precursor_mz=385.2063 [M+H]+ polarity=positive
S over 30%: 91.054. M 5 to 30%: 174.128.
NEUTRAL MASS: 384.1984
FORMULA: C21H28N4OS
PRECURSOR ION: C21H29N4OS+
FRAGMENTS: 174.128 C12H16N+; 91.054 C7H7+
DIAGNOSTIC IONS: 91.054 = benzyl/tropylium
SMILES: O=C(Nc1nccs1)C1CCCN(C2CCN(Cc3ccccc3)CC2)C1
INSTRUMENT: Bruker timsTOF Pro 2
COLLISION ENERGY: 60 eV
CCS: 189.1
